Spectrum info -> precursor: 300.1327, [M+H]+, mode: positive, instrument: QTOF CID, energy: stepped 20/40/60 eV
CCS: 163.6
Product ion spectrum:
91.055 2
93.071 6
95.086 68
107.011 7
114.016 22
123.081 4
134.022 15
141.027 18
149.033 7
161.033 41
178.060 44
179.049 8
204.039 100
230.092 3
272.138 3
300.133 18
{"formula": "C14H16F3N3O", "groups": "amide, pyrimidine, trifluoromethyl", "smiles": "O=C(NCc1nccc(C(F)(F)F)n1)C(C1CC1)C1CC1"}
